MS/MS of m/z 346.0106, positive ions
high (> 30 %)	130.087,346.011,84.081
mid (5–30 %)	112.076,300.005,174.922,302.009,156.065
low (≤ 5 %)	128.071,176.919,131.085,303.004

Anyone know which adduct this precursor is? [M+H]+
Identify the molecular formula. C13H16BrNO3S
What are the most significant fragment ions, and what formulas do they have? 300.005 C12H15BrNOS+, 174.922 C5H4BrS+, 130.087 C6H12NO2+, 112.076 C6H10NO+, 84.081 C5H10N+
Functional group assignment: carboxylic acid, amide, pyrrolidine, thiophene, aryl bromide
Candidate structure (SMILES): C1CN(C(=O)CCc2cc(Br)cs2)CC1(C)C(=O)O
Instrument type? Bruker timsTOF Pro 2
Collision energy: 20 eV
CCS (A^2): 169.2
